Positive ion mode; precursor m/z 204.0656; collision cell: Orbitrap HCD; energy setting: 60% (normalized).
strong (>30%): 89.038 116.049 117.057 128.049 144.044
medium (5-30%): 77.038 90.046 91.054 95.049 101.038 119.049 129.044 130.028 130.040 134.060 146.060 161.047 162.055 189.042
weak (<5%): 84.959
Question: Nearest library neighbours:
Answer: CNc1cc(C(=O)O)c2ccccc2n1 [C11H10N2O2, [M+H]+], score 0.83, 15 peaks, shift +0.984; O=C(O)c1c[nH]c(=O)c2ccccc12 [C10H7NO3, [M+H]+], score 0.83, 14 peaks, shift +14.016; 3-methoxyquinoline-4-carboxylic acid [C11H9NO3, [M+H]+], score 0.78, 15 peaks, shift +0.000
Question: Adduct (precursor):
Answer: [M+H]+
Question: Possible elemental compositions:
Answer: C11H9NO3 (+0.4 ppm), C6H12F3NOS (-4.2 ppm), C6H10ClN5O (+4.6 ppm); 4 CHNOPSFCl formulas within 5 ppm
Question: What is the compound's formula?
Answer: C11H9NO3
Question: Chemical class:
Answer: Quinolines and derivatives
Question: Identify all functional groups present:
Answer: carboxylic acid, methoxy, benzene ring, pyridine
Question: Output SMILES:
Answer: COc1cc(C(=O)O)c2ccccc2n1
Question: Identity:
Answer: 2-methoxyquinoline-4-carboxylic acid
